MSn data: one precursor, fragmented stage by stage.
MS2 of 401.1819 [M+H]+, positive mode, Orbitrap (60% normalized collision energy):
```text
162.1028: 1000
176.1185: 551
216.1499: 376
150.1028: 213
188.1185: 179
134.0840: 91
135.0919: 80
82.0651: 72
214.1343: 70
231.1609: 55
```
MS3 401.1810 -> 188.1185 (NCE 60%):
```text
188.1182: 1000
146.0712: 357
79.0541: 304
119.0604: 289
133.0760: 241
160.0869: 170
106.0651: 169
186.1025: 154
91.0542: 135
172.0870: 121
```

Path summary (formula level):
C21H26FN4OS+ -(C10H12FNOS)-> C11H14N3+
{"formula": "C21H25FN4OS", "smiles": "O=C(CSc1ccc(F)cc1)NC1CCN(c2cc3c(nn2)CCCC3)CC1"}
